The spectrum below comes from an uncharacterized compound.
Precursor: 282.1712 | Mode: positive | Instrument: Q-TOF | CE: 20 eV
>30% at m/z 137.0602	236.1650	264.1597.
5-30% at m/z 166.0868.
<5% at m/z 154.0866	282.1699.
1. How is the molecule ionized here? [M+H]+
2. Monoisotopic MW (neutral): 281.1627
3. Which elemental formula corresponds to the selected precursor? C15H24NO4+
4. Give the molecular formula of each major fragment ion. 264.1597 C15H22NO3+, 236.1650 C14H22NO2+, 166.0868 C9H12NO2+, 137.0602 C8H9O2+
5. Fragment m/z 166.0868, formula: C9H12NO2+
6. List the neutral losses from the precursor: H2O (water) to 264.1597, CH2O2 (formic acid (or H2O + CO)) to 236.1650
7. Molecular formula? C15H23NO4
8. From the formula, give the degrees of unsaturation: 5
9. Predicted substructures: carboxylic acid, amide, furan
10. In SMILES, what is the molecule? N(CC(CC)(CC)C(=O)O)C(=O)c1oc(CC)cc1C
